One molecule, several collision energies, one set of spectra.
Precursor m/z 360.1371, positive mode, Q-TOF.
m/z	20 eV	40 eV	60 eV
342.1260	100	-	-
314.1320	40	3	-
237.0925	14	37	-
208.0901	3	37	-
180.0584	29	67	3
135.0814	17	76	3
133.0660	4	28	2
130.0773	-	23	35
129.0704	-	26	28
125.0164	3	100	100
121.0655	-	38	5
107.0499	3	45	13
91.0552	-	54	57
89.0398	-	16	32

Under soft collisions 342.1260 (C20H21ClNO2+) leads; under hard collisions 125.0164 (C7H6Cl+) leads.
1. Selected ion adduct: [M+H]+
2. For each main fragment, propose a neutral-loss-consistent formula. 342.1260 C20H21ClNO2+; 314.1320 C19H21ClNO+; 208.0901 C12H15ClN+; 180.0584 C10H11ClN+; 135.0814 C9H11O+; 133.0660 C9H9O+; 130.0773 C10H10+; 129.0704 C10H9+
3. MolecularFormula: C20H22ClNO3
4. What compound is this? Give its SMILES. CC(Oc1cccc(CO)c1)C(=O)N1CC(Cc2ccccc2Cl)C1
5. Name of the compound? 1-{3-[(2-chlorophenyl)methyl]azetidin-1-yl}-2-[3-(hydroxymethyl)phenoxy]propan-1-one
